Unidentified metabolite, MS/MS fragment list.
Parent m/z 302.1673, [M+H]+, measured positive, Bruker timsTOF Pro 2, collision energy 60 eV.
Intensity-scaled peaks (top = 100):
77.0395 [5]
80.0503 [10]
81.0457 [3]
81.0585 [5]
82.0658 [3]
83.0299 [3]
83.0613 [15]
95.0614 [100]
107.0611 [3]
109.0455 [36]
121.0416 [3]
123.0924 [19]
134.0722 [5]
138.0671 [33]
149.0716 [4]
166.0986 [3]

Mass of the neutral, [M+H]+ basis: 302.1673 - 1.0073 = 301.1600 Da
Taking C17H20FN3O from the 20 candidates at 10 ppm (+3.3 ppm error, RDBE 9).
The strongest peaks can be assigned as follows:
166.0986 C8H12N3O+, loss of C9H9F
149.0716 C8H9N2O+, loss of C9H12FN
138.0671 C6H8N3O+, loss of C11H13F
109.0455 C7H6F+, loss of C10H15N3O; fluorobenzyl
83.0613 C4H7N2+, loss of C13H14FNO
Fragment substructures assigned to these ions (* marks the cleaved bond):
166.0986 *NC(=O)c1cc(C2CC2)n(C)n1
149.0716 *C(=O)c1cc(C2CC2)n(C)n1
83.0613 *c1cc(*)n(C)n1
Best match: Cn1nc(C(=O)NC(C)(C)c2ccccc2F)cc1C1CC1 [C17H20FN3O]
